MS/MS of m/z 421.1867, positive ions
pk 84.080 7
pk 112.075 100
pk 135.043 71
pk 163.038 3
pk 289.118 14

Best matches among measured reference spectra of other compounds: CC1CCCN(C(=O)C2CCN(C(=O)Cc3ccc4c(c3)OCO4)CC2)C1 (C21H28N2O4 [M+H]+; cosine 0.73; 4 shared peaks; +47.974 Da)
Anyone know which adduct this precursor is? [M+H]+
Candidate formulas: C23H24N4O4 (-0.8 ppm), C19H31F2N2O2PS (-4.2 ppm), C20H31ClF2N2OS (-4.6 ppm); 73 CHNOPSFCl formulas within 5 ppm
Which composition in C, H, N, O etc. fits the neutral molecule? C23H24N4O4
What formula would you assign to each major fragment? 135.043 C8H7O2+, 112.075 C6H10NO+, 84.080 C5H10N+
Diagnostic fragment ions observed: 135.043 = methylenedioxybenzyl or methoxybenzoyl, 84.080 = tetrahydropyridinium (piperidine type)
Proposed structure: Cc1ccccc1-c1noc(N2CCC(C(=O)NCc3ccc4c(c3)OCO4)CC2)n1
Substance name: N-[(2H-1,3-BENZODIOXOL-5-YL)METHYL]-1-[3-(2-METHYLPHENYL)-1,2,4-OXADIAZOL-5-YL]PIPERIDINE-4-CARBOXAMIDE
MS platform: Orbitrap ID-X
Collision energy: NCE 30
